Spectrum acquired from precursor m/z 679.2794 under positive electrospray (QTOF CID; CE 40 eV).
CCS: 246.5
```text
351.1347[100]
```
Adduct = [2M+Na]+
Neutral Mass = 328.1448
Formula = C16H17FN6O
